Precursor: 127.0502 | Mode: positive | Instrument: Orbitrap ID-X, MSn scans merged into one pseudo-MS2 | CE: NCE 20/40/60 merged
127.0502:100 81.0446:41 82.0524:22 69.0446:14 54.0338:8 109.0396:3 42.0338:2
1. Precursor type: [M+H]+
2. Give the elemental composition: C5H6N2O2
3. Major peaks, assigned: 82.0524 C4H6N2+, 81.0446 C4H5N2+, 69.0446 C3H5N2+
4. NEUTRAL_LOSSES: CH2O2 (formic acid (or H2O + CO)) to 81.0446
5. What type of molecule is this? Amino acids, peptides, and analogues
6. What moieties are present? carboxylic acid; imidazole
7. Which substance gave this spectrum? 1-Imidazoleacetic acid
8. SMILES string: O=C(O)Cn1ccnc1
